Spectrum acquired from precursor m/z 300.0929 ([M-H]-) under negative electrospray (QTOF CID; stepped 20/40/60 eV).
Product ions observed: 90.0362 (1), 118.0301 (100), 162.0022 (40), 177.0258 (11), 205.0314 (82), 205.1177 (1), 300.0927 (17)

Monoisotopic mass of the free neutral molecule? 301.0997
Precursor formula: C14H14N5OS-
Assign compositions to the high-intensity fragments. 205.0314 C9H7N3OS-, 177.0258 C7H5N4S-
Determine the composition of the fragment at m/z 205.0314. C9H7N3OS-
Proposed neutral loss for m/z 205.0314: C5H7N2
Based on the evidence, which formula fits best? C14H15N5OS
What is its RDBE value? 10
Which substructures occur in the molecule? methoxy; thioether; benzene ring; imidazole
Please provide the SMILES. COc1ccc(-c2nnc(SCc3nccn3C)[nH]2)cc1
